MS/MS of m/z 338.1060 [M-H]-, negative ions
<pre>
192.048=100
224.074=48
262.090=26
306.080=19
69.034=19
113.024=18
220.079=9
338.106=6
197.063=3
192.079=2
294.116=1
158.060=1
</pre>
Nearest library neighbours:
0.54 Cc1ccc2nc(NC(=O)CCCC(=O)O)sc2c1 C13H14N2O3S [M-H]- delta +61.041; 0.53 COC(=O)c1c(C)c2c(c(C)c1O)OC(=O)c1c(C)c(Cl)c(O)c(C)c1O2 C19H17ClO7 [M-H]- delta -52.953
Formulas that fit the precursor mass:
C9H16ClF2N9O (-0.5 ppm), C14H18ClF4N3 (+2.2 ppm), C16H21NO5S (-2.3 ppm), C13H23Cl2N3O3 (+4.8 ppm); 31 CHNOPSFCl formulas within 5 ppm
Elemental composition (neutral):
C16H21NO5S
Top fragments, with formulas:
262.090 C14H16NO2S-; 224.074 C11H14NO2S-; 192.048 C10H10NOS-
The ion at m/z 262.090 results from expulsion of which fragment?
C2H4O3
Connectivity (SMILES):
COC(=O)c1c(NC(=O)CCCC(=O)O)sc2c1CCCCC2
Instrument:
Orbitrap ID-X
Which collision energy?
30% (normalized)
